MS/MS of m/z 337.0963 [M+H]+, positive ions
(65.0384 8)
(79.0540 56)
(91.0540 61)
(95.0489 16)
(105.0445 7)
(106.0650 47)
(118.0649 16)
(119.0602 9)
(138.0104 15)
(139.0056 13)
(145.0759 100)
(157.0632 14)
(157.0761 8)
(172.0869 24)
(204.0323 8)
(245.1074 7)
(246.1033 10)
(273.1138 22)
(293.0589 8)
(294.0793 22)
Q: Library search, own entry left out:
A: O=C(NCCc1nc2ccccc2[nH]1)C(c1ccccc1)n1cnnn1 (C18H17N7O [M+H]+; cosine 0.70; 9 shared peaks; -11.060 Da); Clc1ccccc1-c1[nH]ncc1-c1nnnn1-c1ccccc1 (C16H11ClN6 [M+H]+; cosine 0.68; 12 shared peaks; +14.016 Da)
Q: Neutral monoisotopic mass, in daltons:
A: 336.0890
Q: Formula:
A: C17H13ClN6
Q: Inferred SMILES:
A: Cc1ccc(-n2nnnc2-c2cnn(-c3ccc(Cl)cc3)c2)cc1
Q: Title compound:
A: 5-[1-(4-chlorophenyl)-1H-pyrazol-4-yl]-1-(4-methylphenyl)-1H-tetraazole
Q: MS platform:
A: Orbitrap ID-X
Q: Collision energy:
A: NCE 60%
